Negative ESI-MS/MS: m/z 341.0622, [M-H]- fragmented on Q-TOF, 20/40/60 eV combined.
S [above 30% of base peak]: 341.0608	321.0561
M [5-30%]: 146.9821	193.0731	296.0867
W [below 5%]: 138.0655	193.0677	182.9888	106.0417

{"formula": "C14H13ClF2N4O2", "fragments": "321.0561 C14H11ClFN4O2-, 193.0731 C8H9N4O2-, 146.9821 C6H2ClF2-", "neutral_losses": "FH (hydrogen fluoride) to 321.0561", "smiles": "O=C(NCC1CCOC1c1ncn[nH]1)c1ccc(F)c(Cl)c1F"}
